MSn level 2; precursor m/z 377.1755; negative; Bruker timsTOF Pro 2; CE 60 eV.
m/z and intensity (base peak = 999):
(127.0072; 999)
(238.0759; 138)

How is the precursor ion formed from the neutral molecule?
[M-H]-
Neutral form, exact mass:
378.1823
What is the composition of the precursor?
C19H26ClN4O2-
Note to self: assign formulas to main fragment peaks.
238.0759 C11H13ClN3O-, 127.0072 C5H4ClN2-
Which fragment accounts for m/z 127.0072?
C5H4ClN2-
Lost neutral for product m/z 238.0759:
C8H13NO
Formula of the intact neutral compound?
C19H27ClN4O2
How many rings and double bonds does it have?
8
Substructure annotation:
amide; urea; pyridine; piperidine; aryl chloride
Q: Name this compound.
N4-(5-chloropyridin-2-yl)-N1-[(1r,4r)-4-methylcyclohexyl]piperidine-1,4-dicarboxamide
Which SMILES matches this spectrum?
CC1CCC(NC(=O)N2CCC(C(=O)Nc3ccc(Cl)cn3)CC2)CC1
